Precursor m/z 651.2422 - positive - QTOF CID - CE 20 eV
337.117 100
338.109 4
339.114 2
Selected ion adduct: [2M+Na]+
Anyone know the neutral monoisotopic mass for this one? 314.1267
Which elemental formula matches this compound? C17H18N2O4
Best-matching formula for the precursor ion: C34H36N4NaO8+
